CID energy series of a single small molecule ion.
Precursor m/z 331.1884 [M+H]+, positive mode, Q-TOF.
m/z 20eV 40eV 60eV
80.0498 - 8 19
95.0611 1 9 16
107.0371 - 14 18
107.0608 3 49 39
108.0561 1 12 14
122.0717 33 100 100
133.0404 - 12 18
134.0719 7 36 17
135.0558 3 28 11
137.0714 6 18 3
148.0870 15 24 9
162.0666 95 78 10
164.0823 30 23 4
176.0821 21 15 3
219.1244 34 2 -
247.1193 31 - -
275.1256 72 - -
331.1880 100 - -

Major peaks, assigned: 275.1256 C12H15N6O2+; 247.1193 C12H15N4O2+; 219.1244 C11H15N4O+; 176.0821 C9H10N3O+; 107.0371 C4H3N4+; 80.0498 C5H6N+
Best-fit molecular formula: C16H22N6O2
Which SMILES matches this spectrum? Cc1c(C(=O)N2CCOCC2CC2CC2)nnn1-c1cnn(C)c1
